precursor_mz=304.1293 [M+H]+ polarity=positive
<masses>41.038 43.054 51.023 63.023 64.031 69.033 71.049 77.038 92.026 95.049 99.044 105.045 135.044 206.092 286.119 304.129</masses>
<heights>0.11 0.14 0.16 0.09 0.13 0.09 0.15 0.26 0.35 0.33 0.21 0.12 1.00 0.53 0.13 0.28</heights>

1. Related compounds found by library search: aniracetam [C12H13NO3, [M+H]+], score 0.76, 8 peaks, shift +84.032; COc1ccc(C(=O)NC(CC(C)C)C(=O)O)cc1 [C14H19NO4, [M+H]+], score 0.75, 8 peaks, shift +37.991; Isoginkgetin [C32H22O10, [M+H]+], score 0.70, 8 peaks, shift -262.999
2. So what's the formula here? C15H17N3O4
3. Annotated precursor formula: C15H18N3O4+
4. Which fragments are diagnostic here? 77.038 = phenyl
5. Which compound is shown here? N-{[5-(4-METHOXYPHENYL)-1,2,4-OXADIAZOL-3-YL]METHYL}OXOLANE-3-CARBOXAMIDE
6. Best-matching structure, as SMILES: c1cc(-c2nc(CNC(=O)C3CCOC3)no2)ccc1OC
7. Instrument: Orbitrap ID-X, MSn scans merged into one pseudo-MS2
8. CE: NCE 20/30/40/60 merged
